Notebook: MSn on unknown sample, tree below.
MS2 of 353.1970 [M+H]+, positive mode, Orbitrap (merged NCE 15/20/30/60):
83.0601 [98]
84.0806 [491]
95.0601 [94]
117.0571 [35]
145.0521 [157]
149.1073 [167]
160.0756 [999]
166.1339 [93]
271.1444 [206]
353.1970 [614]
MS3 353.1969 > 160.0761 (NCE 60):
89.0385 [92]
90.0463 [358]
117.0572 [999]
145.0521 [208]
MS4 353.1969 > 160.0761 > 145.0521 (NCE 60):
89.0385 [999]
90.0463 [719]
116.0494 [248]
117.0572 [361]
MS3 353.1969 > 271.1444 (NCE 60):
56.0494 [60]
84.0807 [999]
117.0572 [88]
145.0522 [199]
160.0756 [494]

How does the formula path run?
C20H25N4O2+ -(C10H15N3O)-> C10H10NO+ -(CH3)-> C9H7NO+
C20H25N4O2+ -(C4H6N2)-> C16H19N2O2+
Q: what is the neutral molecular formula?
C20H24N4O2
Molecular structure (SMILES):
c1(OC)ccc2[nH]cc(CC(=O)N3CCCCC3c3ccnn3C)c2c1
